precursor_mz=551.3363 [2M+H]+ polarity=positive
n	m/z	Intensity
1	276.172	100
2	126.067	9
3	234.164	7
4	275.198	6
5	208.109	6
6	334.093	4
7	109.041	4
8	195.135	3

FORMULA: C15H21N3O2
SMILES: O=C1CC(c2noc(C3CCC3)n2)CN1CC1CCC1
INSTRUMENT: Bruker timsTOF Pro 2
COLLISION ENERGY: 40 eV
CCS: 238.8
